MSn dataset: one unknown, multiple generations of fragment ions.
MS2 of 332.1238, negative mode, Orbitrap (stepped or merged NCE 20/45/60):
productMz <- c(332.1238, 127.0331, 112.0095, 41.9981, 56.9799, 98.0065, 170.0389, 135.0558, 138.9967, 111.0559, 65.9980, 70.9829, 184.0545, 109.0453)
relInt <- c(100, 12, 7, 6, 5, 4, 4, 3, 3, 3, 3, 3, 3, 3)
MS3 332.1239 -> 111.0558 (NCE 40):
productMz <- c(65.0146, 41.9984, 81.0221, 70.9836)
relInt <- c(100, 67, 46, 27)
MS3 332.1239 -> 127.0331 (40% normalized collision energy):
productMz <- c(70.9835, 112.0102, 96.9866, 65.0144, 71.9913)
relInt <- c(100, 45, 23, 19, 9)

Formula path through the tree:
C17H19FN3OS- -(C12H12FNO)-> C5H7N2S-
Adduct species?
[M-H]-
Elemental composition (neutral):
C17H20FN3OS
Connectivity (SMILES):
CNc1snc(C)c1C(=O)N1CCC(Cc2ccc(F)cc2)C1
